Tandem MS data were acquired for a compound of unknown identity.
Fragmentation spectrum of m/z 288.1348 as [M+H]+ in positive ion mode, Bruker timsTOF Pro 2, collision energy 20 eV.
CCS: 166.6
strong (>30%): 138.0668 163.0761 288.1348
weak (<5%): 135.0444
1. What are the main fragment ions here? 163.0761 C10H11O2+; 138.0668 C6H8N3O+
2. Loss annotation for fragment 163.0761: C5H7N3O
3. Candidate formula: C15H17N3O3
4. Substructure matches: methoxy, benzene ring, pyrimidine
5. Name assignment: N-[(3,4-dihydro-2H-1,5-benzodioxepin-7-yl)methyl]-4-methoxypyrimidin-2-amine
6. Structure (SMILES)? C(Nc1nccc(OC)n1)c1ccc2c(c1)OCCCO2
